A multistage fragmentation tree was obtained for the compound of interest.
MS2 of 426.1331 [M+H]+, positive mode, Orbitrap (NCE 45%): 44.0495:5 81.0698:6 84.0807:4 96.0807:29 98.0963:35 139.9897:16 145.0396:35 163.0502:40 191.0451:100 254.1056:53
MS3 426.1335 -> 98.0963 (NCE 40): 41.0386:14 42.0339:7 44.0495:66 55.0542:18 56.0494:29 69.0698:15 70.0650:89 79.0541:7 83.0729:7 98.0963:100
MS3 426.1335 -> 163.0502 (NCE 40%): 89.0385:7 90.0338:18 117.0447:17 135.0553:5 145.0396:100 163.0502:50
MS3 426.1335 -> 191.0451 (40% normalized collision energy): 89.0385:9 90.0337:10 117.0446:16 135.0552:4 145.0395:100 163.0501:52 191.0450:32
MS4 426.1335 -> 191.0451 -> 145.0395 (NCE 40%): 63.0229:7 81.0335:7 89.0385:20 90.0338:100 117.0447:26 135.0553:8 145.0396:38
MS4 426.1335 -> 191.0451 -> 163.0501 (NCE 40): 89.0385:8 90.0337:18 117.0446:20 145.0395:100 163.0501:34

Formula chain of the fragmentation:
C21H21ClN5O3+ -(C15H9ClN4O3)-> C6H12N+
formula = C21H20ClN5O3
smiles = O=C(NCC1CCCN(C(=O)c2n[nH]c3ccccc3c2=O)C1)c1ccncc1Cl
